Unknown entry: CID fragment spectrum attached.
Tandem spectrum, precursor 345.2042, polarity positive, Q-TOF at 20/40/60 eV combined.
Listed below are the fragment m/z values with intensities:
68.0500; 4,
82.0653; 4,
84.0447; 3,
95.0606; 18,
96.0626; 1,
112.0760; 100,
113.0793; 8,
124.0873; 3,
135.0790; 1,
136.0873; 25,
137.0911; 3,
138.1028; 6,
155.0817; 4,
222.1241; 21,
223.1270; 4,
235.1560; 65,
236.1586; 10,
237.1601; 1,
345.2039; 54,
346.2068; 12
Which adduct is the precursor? [M+H]+
m/z 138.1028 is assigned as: C7H12N3+
Precursor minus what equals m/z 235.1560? C5H6N2O
Which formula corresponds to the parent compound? C17H24N6O2
Structural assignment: CC1OCCN(Cc2nnc(C3CC3)n2C)C1c1nc(C2CC2)no1
